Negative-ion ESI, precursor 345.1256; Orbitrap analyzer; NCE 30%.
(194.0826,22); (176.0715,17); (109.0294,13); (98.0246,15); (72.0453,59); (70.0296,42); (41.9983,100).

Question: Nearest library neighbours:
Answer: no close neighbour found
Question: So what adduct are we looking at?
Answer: [M-H]-
Question: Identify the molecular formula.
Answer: C18H19FN2O4
Question: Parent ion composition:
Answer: C18H18FN2O4-
Question: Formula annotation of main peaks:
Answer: 194.0826 C10H12NO3-, 176.0715 C10H10NO2-, 109.0294 C6H5O2-, 98.0246 C4H4NO2-, 72.0453 C3H6NO-, 70.0296 C3H4NO-, 41.9983 CNO-
Question: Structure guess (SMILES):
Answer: CC(O)(CNC(=O)NCc1ccc(F)cc1)c1ccc2c(c1)OCO2
